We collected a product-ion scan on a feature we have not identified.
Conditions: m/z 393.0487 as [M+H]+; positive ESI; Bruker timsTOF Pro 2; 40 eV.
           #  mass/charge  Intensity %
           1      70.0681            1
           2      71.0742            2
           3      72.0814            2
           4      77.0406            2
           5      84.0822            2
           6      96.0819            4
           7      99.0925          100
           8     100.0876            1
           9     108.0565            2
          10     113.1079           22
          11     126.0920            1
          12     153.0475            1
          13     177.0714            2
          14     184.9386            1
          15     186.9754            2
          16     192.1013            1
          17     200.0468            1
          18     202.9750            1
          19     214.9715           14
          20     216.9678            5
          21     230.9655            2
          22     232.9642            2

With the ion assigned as [M+H]+, the free molecule has mass 393.0487 - 1.0073 = 392.0414.
The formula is C14H21BrN2O4S (+2.3 ppm, RDBE 5).
With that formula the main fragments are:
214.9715 C8H8BrO2+, loss of C6H14N2O2S
113.1079 C6H13N2+, loss of C8H9BrO4S
99.0925 C5H11N2+, loss of C9H11BrO4S
96.0819 C6H10N+, loss of C8H12BrNO4S
Assign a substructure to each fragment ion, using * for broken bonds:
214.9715 *c1cc(OC)c(OC)cc1Br
113.1079 *N1CC(C)NC(C)C1
96.0819 *CC(C)NC(C)C*
Match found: C14H21BrN2O4S / COc1cc(Br)c(S(=O)(=O)N2CC(C)NC(C)C2)cc1OC
